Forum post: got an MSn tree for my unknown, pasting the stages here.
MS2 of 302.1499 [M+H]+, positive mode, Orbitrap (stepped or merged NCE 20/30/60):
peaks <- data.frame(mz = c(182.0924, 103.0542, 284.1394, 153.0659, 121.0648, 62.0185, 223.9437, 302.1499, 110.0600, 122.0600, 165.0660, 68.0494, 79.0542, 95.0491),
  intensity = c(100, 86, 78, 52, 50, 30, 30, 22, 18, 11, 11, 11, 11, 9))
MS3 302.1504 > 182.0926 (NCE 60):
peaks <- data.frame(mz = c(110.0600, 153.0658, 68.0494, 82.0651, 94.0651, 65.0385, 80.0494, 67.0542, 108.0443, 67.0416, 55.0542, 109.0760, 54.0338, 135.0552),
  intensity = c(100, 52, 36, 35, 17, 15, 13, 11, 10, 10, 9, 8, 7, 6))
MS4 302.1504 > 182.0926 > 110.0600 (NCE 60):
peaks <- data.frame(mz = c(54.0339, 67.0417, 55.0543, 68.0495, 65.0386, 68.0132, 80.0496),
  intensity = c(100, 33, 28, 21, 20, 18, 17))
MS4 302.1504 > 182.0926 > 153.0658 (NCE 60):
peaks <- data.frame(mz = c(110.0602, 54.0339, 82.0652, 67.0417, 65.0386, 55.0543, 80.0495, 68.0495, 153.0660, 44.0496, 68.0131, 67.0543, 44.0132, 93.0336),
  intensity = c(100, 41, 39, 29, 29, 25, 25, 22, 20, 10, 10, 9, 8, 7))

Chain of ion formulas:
C16H20N3O3+ -(C8H8O)-> C8H12N3O2+ -(C2H4N2O)-> C6H8NO+
C16H20N3O3+ -(C8H8O)-> C8H12N3O2+ -(CH3N)-> C7H9N2O2+
Q: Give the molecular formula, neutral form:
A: C16H19N3O3
Q: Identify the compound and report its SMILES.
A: O=c1cc(C2CCN(CC(O)c3ccccc3)C2)[nH]c(=O)[nH]1
